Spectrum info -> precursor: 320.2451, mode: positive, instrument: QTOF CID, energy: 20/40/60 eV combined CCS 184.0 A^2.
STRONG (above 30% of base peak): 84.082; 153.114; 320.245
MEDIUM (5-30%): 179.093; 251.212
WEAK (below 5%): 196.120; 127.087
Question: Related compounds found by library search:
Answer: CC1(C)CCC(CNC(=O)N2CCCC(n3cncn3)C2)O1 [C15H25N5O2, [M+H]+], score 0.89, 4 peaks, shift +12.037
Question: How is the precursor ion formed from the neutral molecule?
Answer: [M+H]+
Question: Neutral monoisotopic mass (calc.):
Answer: 319.2372
Question: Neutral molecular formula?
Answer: C17H29N5O
Question: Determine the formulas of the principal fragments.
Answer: 179.093 C8H11N4O+, 153.114 C7H13N4+, 84.082 C5H10N+
Question: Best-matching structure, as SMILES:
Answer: CC(C)C1CCC(NC(=O)N2CCCC(n3cncn3)C2)CC1
